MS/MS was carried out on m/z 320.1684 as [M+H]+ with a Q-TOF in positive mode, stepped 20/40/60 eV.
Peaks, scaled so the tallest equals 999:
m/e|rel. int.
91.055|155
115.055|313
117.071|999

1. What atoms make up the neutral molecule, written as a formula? C18H25NO2S
2. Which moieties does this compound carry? amide; benzene ring; piperidine
3. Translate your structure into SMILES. CC1CCN(C(=O)C(C)S(=O)CC=Cc2ccccc2)CC1
